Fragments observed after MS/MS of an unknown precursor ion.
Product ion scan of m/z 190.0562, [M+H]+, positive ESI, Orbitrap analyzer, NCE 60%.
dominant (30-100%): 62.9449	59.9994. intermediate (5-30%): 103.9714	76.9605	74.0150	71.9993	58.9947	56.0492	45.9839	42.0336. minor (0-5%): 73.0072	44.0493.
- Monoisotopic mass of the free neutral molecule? 189.0490
- Precursor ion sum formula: C6H13N3PS+
- What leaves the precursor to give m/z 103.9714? C4H10N2
- Suggest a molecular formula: C6H12N3PS
- Total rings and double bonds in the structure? 3
- Report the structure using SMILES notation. S=P(N1CC1)(N1CC1)N1CC1
- Molecule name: thiotepa
